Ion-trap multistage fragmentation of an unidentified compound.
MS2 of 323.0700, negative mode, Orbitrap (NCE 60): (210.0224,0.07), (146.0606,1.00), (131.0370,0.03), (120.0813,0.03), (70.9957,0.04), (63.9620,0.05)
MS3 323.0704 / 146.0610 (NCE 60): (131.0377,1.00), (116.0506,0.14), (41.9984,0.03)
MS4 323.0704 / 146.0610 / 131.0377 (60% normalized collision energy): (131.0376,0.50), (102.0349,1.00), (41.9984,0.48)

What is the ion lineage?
C14H15N2O5S-, minus C5H7NO4S gives C9H8NO-, minus CH3 gives C8H5NO-
- What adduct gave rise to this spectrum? [M-H]-
- Write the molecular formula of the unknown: C14H16N2O5S
- Predicted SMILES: CN1C(=O)Cc2cc(S(=O)(=O)N3CCCC3C(=O)O)ccc21
